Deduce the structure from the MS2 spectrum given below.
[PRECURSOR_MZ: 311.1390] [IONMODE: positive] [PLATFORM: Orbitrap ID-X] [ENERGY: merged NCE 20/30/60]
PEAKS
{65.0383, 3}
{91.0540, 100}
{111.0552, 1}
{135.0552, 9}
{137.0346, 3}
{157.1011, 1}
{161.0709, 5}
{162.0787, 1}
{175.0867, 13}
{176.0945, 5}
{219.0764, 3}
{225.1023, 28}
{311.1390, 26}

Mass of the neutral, [M+H]+ basis: 311.1390 - 1.0073 = 310.1317 Da
Entry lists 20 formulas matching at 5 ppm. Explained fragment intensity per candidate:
C18H18N2O3 -0.1 ppm, 100%
C8H16F2N8O3 +1.2 ppm, 93%
C13H19ClN6O +2.7 ppm, 96%
C12H19N6O2P +3.3 ppm, 98%
C11H15FN8O2 +4.9 ppm, 98%
Fragment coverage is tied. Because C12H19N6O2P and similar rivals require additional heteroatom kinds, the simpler C18H18N2O3 is chosen (-0.1 ppm; RDBE 11).
Can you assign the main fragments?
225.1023 C14H13N2O+, loss of C4H6O2
176.0945 C10H12N2O+, loss of C8H7O2
175.0867 C10H11N2O+, loss of C8H8O2
161.0709 C9H9N2O+, loss of C9H10O2
91.0540 C7H7+, loss of C11H12N2O3; benzyl/tropylium
Hence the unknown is c1(CCO)c(C)nc2c(OCc3ccccc3)cccn2c1=O, corresponding to C18H18N2O3.
